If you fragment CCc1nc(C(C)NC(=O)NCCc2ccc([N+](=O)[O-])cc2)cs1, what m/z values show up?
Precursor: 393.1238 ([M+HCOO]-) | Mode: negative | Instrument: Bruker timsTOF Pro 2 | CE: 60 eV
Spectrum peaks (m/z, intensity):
- intense (>30%): 136.040 [C7H6NO2-]
- moderate (5-30%): 87.026,155.065 [C7H11N2S-]
- faint (<5%): 70.983,99.003,105.034 [C7H5O-],141.013
Ion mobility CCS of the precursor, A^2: 194.7
